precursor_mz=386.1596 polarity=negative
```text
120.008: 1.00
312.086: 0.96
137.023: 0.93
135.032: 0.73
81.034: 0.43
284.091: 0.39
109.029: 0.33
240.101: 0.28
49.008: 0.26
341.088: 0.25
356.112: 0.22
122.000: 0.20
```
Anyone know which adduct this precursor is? [M-H]-
Candidate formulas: C21H25NO6 (-3.4 ppm), C12H27FN5O6P (-3.7 ppm), C13H26FN3O9 (+4.1 ppm); 40 CHNOPSFCl formulas within 5 ppm
Q: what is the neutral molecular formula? C21H25NO6
What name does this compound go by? Isobutyl 4-(3,4,5-trimethoxybenzamido)benzoate
Structure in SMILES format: COc1cc(C(=O)Nc2ccc(C(=O)OCC(C)C)cc2)cc(OC)c1OC
Instrument: Orbitrap ID-X
CE: NCE 60
